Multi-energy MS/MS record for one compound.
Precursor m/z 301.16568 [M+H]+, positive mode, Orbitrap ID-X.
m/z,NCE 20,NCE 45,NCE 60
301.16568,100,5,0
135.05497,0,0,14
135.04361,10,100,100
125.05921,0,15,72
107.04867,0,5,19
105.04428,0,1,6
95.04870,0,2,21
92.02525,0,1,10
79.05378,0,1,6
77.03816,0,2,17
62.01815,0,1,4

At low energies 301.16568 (C16H21N4O2+) dominates the spectrum; 135.04361 (C8H7O2+) does so at high energies.
1. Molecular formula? C16H20N4O2
2. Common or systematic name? 7-(3-METHOXYBENZOYL)-3-(PROPAN-2-YL)-5H,6H,7H,8H-[1,2,4]TRIAZOLO[4,3-A]PYRAZINE
3. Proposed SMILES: C(C)(C)c1nnc2n1CCN(C(=O)c1cccc(OC)c1)C2
